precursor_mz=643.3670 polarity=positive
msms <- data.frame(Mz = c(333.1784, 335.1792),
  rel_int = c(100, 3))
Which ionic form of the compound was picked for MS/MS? [2M+Na]+. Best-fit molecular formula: C16H26N2O4. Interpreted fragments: 333.1784 C16H26N2NaO4+. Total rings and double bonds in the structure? 5. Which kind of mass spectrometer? Bruker timsTOF Pro 2. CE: 40 eV. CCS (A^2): 250.7.
